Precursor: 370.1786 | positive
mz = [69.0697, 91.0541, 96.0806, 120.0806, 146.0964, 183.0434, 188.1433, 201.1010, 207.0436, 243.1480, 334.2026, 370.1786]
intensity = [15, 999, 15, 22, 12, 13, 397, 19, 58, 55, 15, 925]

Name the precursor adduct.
[M+H]+
Suggest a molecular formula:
C20H24ClN5
Give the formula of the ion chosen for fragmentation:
C20H25ClN5+
Formula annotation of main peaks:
243.1480 C13H17N5+, 207.0436 C9H8ClN4+, 188.1433 C13H18N+, 91.0541 C7H7+
Assign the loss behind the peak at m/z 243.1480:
C7H8Cl
Connectivity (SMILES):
CC1CCN(Cc2ccccc2)CC1N(C)c1nc(Cl)nc2[nH]ccc12
MS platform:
Orbitrap ID-X
Which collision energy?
merged NCE 20/45/60
